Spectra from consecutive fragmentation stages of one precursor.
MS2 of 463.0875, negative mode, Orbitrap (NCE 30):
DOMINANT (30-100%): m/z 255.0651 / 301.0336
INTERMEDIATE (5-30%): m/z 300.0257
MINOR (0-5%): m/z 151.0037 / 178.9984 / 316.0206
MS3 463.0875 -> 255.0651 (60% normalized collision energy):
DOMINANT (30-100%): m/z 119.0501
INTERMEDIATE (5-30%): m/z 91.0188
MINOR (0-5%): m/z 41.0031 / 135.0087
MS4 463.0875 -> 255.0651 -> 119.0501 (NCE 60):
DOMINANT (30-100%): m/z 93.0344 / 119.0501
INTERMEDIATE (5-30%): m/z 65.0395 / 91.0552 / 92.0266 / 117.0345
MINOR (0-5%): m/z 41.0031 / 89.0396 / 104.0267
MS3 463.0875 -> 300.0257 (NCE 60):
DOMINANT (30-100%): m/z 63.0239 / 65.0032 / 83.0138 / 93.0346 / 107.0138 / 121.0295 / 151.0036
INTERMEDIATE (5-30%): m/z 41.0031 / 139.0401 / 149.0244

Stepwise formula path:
C21H19O12- -(C6H8O8)-> C15H11O4-
C21H19O12- -(C6H11O5)-> C15H8O7-
ADDUCT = [M-H]-
FORMULA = C21H20O12
CLASS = Flavonoid glycosides
NP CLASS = Shikimates and Phenylpropanoids / Flavonoids / Flavonols
SMILES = O=c1c(O)c(-c2ccc(OC3OC(CO)C(O)C(O)C3O)c(O)c2)oc2cc(O)cc(O)c12
NAME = Spiraeoside
